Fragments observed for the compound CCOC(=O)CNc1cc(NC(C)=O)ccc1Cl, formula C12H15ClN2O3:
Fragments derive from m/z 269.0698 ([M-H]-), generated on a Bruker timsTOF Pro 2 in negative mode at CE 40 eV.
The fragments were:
x=167.002 y=1.00
x=131.024 y=0.15
x=145.041 y=0.11
x=195.033 y=0.10
x=182.025 y=0.09
x=153.023 y=0.06
x=119.061 y=0.05
x=181.017 y=0.04
CCS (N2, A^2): 161.6
